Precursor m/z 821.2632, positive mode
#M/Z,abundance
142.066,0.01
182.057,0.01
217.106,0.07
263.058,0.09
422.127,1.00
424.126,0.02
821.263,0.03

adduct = [2M+Na]+
formula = C19H21N5O3S
fragments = 217.106 C9H14N4NaO+
rdbe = 12
groups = lactam; sulfonamide; benzene ring; pyridine; pyrazole
smiles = Cn1nccc1N1CCCC(NS(=O)(=O)Cc2cccc3cccnc23)C1=O
instrument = Bruker timsTOF Pro 2
collision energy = 20/40/60 eV combined
ccs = 264.9
